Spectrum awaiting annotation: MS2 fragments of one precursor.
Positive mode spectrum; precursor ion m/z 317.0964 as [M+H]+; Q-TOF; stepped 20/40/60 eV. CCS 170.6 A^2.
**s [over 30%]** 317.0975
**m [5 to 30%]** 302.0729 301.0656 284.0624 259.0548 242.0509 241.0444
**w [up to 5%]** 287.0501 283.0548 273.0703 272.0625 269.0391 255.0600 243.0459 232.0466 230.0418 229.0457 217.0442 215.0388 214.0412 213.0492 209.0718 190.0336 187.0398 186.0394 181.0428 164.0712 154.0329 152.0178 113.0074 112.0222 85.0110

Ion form [M+H]+; neutral M computed as 317.0964 - 1.0073 = 316.0891.
Candidate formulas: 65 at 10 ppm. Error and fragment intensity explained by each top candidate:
C16H16N2O3S +3.0 ppm, 83%
C12H20F3O2PS +5.5 ppm, 76%
C11H17ClN6OS +5.7 ppm, 75%
The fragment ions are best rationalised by C16H16N2O3S (delta +3.0 ppm, RDBE 10).
Can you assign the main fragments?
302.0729 C15H14N2O3S+, loss of a methyl radical (CH3)
284.0624 C15H12N2O2S+, loss of CH5O
259.0548 C13H11N2O2S+, loss of C3H6O
242.0509 C13H10N2OS+, loss of C3H7O2
241.0444 C13H9N2OS+, loss of C3H8O2
These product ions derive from COc1cccc(-c2nc(-c3c(C)noc3C)cs2)c1OC, molecular formula C16H16N2O3S.
